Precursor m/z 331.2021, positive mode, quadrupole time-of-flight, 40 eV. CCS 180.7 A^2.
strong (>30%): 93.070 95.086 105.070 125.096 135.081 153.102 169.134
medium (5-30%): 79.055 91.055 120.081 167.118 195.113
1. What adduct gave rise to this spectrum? [M+H]+
2. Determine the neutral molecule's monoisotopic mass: 330.1943
3. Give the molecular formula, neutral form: C19H26N2O3
4. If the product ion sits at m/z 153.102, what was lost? C11H14O2
5. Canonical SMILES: c1(C2(COC)CCCCC2)noc(COc2cc(C)cc(C)c2)n1
